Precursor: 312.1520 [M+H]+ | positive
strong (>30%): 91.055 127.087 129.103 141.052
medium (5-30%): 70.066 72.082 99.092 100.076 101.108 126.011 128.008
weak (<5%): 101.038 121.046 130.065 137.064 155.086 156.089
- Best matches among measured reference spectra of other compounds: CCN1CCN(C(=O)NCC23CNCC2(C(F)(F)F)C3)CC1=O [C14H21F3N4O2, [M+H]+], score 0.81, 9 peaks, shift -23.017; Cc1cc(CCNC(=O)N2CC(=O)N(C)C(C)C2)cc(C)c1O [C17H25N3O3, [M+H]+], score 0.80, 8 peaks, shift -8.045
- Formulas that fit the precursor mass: C15H19F2N3O2 (+0.6 ppm), C11H26N3O3PS (+4.7 ppm), C8H16F3N9O (+5.6 ppm), C10H22FN5O3S (+6.4 ppm), C21H17N3 (+8.0 ppm); 27 CHNOPSFCl formulas within 10 ppm
- Identify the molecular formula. C15H19F2N3O2
- Key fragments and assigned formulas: 141.052 C8H7F2+, 129.103 C6H13N2O+, 127.087 C6H11N2O+, 101.108 C5H13N2+, 72.082 C4H10N+
- Molecular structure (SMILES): CC1CN(C(=O)NCc2ccc(C(F)F)cc2)CC(=O)N1C
- Instrument: Bruker timsTOF Pro 2
- CE: 40 eV
- CCS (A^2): 169.9
